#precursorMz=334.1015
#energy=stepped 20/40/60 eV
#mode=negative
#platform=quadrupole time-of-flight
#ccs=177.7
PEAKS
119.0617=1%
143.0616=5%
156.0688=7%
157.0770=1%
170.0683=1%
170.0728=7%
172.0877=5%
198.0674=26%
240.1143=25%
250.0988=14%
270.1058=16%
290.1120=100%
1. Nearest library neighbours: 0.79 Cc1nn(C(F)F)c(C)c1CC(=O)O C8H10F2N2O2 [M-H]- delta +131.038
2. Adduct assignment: [M-H]-
3. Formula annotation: C16H15F2N3O3
4. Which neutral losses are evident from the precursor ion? CO2 (carbon dioxide) to 290.1120
5. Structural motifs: carboxylic acid; amide; benzene ring; pyrazole
6. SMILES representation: CC1C(C(=O)NCc2cccc(-n3ccc(C(=O)O)n3)c2)C1(F)F
